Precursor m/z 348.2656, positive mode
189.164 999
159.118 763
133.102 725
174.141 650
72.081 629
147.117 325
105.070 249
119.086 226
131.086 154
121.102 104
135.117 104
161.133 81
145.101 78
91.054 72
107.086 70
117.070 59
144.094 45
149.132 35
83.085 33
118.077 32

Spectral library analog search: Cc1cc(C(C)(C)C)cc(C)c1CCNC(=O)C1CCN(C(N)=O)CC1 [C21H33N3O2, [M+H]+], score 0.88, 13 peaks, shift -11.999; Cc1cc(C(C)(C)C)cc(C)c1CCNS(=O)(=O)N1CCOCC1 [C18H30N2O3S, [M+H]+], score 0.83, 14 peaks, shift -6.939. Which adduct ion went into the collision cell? [M+H]+. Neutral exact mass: 347.2573. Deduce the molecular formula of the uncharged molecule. C20H33N3O2. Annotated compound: N-[2-(4-tert-butyl-2,6-dimethylphenyl)ethyl]-2-(carbamoylamino)-3-methylbutanamide. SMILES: Cc1cc(C(C)(C)C)cc(C)c1CCNC(=O)C(NC(N)=O)C(C)C. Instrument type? Bruker timsTOF Pro 2. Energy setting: 60 eV. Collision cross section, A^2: 191.3.
